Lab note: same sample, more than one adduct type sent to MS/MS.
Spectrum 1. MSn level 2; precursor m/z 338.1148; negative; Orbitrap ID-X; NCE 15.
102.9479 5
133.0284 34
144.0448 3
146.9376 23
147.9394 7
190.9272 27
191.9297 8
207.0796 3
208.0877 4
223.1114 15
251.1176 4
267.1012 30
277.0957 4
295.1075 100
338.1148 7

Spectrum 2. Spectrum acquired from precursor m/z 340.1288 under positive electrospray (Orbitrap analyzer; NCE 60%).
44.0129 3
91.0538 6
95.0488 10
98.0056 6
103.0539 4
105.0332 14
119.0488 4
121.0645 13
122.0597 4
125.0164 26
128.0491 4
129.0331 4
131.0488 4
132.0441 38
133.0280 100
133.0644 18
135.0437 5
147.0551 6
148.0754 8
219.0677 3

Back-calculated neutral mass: 339.1221 from 338.1148 as [M-H]-; 339.1215 from 340.1288 as [M+H]+.
{"formula": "C18H17N3O4", "fragments": "from the [M-H]- precursor, 295.1075 C17H15N2O3-; 277.0957 C17H13N2O2-; 251.1176 C16H15N2O-; 144.0448 C9H6NO-; 133.0284 C8H5O2-", "smiles": "C1(=O)OC(CC(=NNC(N)=O)c2ccc(OC)cc2)c2ccccc21"}
